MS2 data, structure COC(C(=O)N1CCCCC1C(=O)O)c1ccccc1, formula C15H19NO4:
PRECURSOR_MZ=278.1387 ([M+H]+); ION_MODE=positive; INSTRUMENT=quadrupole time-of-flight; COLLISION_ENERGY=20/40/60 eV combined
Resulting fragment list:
{77.039, 2}; {79.055, 7}; {84.081, 30}; {91.055, 14}; {107.049, 5}; {172.112, 11}; {218.118, 100}; {246.114, 4}.
Ion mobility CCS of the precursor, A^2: 157.7
